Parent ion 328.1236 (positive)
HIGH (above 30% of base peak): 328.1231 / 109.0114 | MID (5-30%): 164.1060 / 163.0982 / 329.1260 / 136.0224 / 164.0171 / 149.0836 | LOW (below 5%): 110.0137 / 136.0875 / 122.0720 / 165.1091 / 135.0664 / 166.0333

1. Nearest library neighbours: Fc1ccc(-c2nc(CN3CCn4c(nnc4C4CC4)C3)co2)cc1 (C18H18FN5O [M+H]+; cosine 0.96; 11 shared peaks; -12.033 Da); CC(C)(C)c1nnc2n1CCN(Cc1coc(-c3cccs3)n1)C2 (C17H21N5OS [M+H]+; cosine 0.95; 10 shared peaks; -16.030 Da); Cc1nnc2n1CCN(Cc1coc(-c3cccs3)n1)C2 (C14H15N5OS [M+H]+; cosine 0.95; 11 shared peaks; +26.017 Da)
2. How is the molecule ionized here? [M+H]+
3. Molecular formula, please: C16H17N5OS
4. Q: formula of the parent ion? C16H18N5OS+
5. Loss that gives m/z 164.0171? C8H12N4
6. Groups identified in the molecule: tertiary amine; thiophene
7. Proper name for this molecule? 4-({3-cyclopropyl-5H,6H,7H,8H-[1,2,4]triazolo[4,3-a]pyrazin-7-yl}methyl)-2-(thiophen-2-yl)-1,3-oxazole
8. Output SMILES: c1csc(-c2nc(CN3CCn4c(nnc4C4CC4)C3)co2)c1
9. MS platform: Bruker timsTOF Pro 2
10. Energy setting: 20/40/60 eV combined
11. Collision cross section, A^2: 168.0
